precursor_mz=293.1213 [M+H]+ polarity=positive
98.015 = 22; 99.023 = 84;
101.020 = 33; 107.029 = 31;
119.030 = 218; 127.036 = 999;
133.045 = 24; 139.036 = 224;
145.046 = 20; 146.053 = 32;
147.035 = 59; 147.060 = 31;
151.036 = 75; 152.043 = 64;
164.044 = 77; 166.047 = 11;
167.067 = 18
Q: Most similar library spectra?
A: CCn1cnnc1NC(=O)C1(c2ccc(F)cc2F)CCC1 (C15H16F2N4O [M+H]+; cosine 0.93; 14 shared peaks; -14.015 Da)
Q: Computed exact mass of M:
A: 292.1136
Q: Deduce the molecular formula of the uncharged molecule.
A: C14H14F2N4O
Q: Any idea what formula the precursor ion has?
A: C14H15F2N4O+
Q: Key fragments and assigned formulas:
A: 164.044 C10H6F2+; 151.036 C9H5F2+; 139.036 C8H5F2+; 127.036 C7H5F2+; 119.030 C8H4F+
Q: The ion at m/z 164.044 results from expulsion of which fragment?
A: C4H9N4O
Q: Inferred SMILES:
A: O=C(Cn1ccnn1)NCC1(c2ccc(F)cc2F)CC1
Q: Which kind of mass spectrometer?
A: Bruker timsTOF Pro 2
Q: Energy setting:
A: 60 eV
Q: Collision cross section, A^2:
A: 168.0
